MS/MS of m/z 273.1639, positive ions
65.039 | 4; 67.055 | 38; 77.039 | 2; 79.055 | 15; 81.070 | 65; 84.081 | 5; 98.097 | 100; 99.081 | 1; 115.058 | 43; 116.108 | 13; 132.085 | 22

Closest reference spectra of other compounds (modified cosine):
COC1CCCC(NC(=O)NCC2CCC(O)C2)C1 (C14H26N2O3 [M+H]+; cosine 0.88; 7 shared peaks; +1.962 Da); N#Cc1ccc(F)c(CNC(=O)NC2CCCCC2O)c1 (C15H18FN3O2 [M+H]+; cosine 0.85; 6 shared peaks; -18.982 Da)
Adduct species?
[M+H]+
Candidate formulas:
C13H24N2O2S (+2.8 ppm), C15H25ClO2 (+8.5 ppm), C14H25O3P (+9.2 ppm); 11 CHNOPSFCl formulas within 10 ppm
State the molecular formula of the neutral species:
C13H24N2O2S
SMILES:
CSC1CCC(NC(=O)NC2CCCCC2O)C1
Compound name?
1-(2-hydroxycyclohexyl)-3-[3-(methylsulfanyl)cyclopentyl]urea
Which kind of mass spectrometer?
Bruker timsTOF Pro 2
Which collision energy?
40 eV
CCS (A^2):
167.7
